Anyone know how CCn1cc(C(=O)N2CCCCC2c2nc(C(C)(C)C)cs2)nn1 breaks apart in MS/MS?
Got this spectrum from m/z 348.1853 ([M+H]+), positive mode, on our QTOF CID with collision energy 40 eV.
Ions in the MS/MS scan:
80.0500 116
96.0447 153
98.0604 153
123.0924 110
124.0507 623
137.1077 154
142.0684 370
151.1232 242
154.0689 196
156.0843 135
166.0679 102
180.0835 246
181.0901 248
182.0636 285
193.0973 284
206.0996 136
207.1243 135
208.1155 999
235.1267 508
251.1215 149
Ion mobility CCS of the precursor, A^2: 183.4
